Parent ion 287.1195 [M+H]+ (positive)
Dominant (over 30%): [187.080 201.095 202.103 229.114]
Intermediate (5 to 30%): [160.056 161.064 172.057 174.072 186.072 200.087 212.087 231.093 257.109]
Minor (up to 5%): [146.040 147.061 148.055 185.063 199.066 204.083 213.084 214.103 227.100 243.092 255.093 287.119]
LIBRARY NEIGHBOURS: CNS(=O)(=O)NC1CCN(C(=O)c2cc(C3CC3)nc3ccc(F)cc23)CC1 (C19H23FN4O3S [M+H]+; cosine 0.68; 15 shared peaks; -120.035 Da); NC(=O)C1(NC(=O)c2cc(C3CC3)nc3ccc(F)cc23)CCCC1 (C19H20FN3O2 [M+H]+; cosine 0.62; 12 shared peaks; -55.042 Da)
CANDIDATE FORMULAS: C16H15FN2O2 (+1.6 ppm), C15H20ClFO2 (-4.8 ppm), C9H12F2N8O (+7.0 ppm); 31 CHNOPSFCl formulas within 10 ppm
FORMULA: C16H15FN2O2
SMILES: O=C(NC1COC1)c1cc(C2CC2)nc2ccc(F)cc12
INSTRUMENT: Bruker timsTOF Pro 2
COLLISION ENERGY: 40 eV
CCS: 171.0
